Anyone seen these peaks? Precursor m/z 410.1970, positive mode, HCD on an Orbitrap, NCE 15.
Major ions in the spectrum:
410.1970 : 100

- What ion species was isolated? [M+H]+
- Formulas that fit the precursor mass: C25H23N5O (-1.3 ppm), C17H25ClFN9 (-2.0 ppm), C13H26F2N9O2P (-4.4 ppm); 43 CHNOPSFCl formulas within 5 ppm
- Chemical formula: C25H23N5O
